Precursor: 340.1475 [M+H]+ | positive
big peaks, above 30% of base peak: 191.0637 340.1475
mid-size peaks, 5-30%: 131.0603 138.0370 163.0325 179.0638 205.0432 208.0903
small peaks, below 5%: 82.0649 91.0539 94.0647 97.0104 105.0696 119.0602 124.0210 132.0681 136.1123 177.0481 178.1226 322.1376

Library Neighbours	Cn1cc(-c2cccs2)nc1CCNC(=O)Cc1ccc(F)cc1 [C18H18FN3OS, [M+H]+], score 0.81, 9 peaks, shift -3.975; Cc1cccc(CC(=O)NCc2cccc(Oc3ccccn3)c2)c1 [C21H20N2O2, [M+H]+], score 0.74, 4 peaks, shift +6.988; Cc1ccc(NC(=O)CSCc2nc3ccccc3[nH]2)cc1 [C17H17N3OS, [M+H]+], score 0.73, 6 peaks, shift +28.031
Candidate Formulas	C11H17N9O4 (-0.4 ppm), C17H23FNO3P (+0.8 ppm), C19H21N3OS (-0.9 ppm), C16H19F2N3O3 (+2.3 ppm), C14H21F4N3S (+2.9 ppm); 24 CHNOPSFCl formulas within 5 ppm
Formula	C19H21N3OS
Fragments	208.0903 C10H14N3S+, 205.0432 C10H9N2OS+, 191.0637 C10H11N2S+, 179.0638 C9H11N2S+, 178.1226 C11H16NO+, 163.0325 C8H7N2S+, 105.0696 C8H9+
Smiles	Cn1cc(-c2cccs2)nc1CCNC(=O)CCc1ccccc1
Instrument	Orbitrap ID-X
Collision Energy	NCE 20/30/45/60 merged
